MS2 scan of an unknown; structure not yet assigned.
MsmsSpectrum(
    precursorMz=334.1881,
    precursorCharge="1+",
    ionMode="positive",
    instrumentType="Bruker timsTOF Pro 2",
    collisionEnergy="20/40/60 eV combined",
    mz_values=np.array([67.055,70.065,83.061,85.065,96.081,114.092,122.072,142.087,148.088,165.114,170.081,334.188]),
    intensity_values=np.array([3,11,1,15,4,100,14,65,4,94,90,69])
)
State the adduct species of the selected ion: [M+H]+. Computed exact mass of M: 333.1801. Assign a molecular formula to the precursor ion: C16H24N5O3+. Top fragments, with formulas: 170.081 C8H12NO3+; 165.114 C8H13N4+; 148.088 C8H10N3+; 142.087 C7H12NO2+; 122.072 C6H8N3+; 114.092 C6H12NO+; 85.065 C5H9O+; 70.065 C4H8N+. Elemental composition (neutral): C16H23N5O3. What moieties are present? amide, lactam, alcohol, aniline nitrogen, piperazine. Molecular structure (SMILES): O=C(CN1CCCCC(O)C1=O)N1CCN(c2cccnn2)CC1.
